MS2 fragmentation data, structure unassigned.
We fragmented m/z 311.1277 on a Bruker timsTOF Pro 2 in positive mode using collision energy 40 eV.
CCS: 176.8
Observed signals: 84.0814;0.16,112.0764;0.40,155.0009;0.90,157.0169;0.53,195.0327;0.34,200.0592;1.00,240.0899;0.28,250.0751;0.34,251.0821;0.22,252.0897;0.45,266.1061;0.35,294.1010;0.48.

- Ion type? [M+H]+
- Major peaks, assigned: 200.0592 C8H11ClN3O+, 157.0169 C6H6ClN2O+, 155.0009 C6H4ClN2O+
- What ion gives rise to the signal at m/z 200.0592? C8H11ClN3O+
- Elemental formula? C14H19ClN4O2
- Which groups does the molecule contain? amide, lactam, aniline nitrogen, pyridine, aryl chloride
- Best-matching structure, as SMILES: CC1NC(=O)CCC1Nc1ncc(C(=O)N(C)C)cc1Cl
